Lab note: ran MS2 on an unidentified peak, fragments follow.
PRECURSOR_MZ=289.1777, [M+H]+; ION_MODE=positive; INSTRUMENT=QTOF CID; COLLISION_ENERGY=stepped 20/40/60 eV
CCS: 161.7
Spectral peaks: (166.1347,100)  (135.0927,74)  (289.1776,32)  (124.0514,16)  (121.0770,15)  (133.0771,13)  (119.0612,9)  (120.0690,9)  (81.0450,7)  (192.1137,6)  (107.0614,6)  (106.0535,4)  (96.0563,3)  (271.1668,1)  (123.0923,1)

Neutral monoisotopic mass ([M+H]+): 289.1777 - 1.0073 = 288.1704 Da
10 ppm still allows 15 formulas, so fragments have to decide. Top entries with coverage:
C14H20N6O +2.0 ppm, 99%
C11H21FN6O2 -2.0 ppm, 89%
C12H25N4O2P -3.8 ppm, 89%
C13H25ClN4O -4.4 ppm, 42%
C11H24N6OS -9.7 ppm, 89%
Scoring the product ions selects C14H20N6O (mass error +2.0 ppm, RDBE 8).
My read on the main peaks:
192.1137 C10H14N3O+, loss of C4H7N3
166.1347 C9H16N3+, loss of C5H5N3O
135.0927 C8H11N2+, loss of C6H10N4O
133.0771 C8H9N2+, loss of C6H12N4O
124.0514 C5H6N3O+, loss of C9H15N3
121.0770 C7H9N2+, loss of C7H12N4O
120.0690 C7H8N2+, loss of C7H13N4O
119.0612 C7H7N2+, loss of C7H14N4O
81.0450 C4H5N2+, loss of C10H16N4O
Substructures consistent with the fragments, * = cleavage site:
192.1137 *C(=O)N(C)CC1CCn2ccnc2C1
166.1347 *N(C)CC1CCn2ccnc2C1
135.0927 *CC1CCn2ccnc2C1
133.0771 *CC1CCn2ccnc2C1
Top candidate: 3-({5H,6H,7H,8H-imidazo[1,2-a]pyridin-7-yl}methyl)-3-methyl-1-(1-methyl-1H-pyrazol-3-yl)urea, C14H20N6O, SMILES CN(CC1CCn2ccnc2C1)C(=O)Nc1ccn(C)n1
